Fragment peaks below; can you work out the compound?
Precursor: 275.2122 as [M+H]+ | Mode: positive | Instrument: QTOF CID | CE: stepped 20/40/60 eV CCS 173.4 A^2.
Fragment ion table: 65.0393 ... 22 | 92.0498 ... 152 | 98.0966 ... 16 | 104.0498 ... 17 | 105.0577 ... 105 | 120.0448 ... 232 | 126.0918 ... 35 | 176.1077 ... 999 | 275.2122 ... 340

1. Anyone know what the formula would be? C17H26N2O
2. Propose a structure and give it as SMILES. CC(C)CNc1ccc(C(=O)N2CCCCC2C)cc1
